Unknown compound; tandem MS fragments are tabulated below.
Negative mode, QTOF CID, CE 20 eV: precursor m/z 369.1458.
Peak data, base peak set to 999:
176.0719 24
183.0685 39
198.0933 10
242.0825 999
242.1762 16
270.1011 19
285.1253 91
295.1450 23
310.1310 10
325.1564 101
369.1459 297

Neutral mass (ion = [M-H]-): 369.1458 + 1.0073 = 370.1531 Da.
Filtering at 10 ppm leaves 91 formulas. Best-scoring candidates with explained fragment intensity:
C20H22N2O5 +0.6 ppm, 99%
C18H24F2N2O2S +1.1 ppm, 97%
C13H22N8O3S -1.3 ppm, 99%
C14H23N6O4P +3.3 ppm, 100%
Explained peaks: C20H22N2O5 ties C14H23N6O4P. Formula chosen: C20H22N2O5 (+0.6 ppm, RDBE 11).
Annotated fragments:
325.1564 C19H21N2O3-, loss of carbon dioxide (CO2)
285.1253 C16H17N2O3-, loss of C4H4O2
Rough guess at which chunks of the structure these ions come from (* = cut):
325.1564 *CC1CN(C(=O)c2ccccc2Nc2ccc(OC)cc2)CCO1
285.1253 *OCCN(*)C(=O)c1ccccc1Nc1ccc(OC)cc1
The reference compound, COc1ccc(Nc2ccccc2C(=O)N2CCOC(CC(=O)O)C2)cc1, has the formula C20H22N2O5.
